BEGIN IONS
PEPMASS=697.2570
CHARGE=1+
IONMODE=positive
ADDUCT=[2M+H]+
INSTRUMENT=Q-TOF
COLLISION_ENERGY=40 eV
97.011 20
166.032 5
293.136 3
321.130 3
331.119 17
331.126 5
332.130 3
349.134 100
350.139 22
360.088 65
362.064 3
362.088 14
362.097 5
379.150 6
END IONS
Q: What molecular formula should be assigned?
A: C16H20N4O3S
Q: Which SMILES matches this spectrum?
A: O=C(O)CCC1CCCN(C(=O)c2cn(Cc3cccs3)nn2)C1
